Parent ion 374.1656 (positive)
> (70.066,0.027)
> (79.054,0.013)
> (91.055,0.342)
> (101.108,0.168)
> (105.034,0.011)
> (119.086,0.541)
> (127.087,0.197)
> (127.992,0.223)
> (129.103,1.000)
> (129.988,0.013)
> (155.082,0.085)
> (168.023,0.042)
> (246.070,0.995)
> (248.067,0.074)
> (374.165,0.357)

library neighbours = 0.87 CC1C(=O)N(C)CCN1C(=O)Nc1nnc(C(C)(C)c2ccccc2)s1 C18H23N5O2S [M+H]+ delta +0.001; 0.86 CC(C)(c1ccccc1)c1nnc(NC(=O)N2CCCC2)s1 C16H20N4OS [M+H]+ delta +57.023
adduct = [M+H]+
candidate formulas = C23H20FN3O (-1.9 ppm), C16H17F2N9 (+2.2 ppm), C15H22ClF2N7 (-2.7 ppm), C18H23N5O2S (+2.9 ppm); 75 CHNOPSFCl formulas within 10 ppm
formula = C18H23N5O2S
fragments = 246.070 C12H12N3OS+, 129.103 C6H13N2O+, 127.992 C3H2N3OS+, 127.087 C6H11N2O+, 119.086 C9H11+
rdbe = 10
smiles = CN1CCCN(C(=O)Nc2nnc(C(C)(C)c3ccccc3)s2)CC1=O
instrument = Bruker timsTOF Pro 2
collision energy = 20/40/60 eV combined
ccs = 190.7
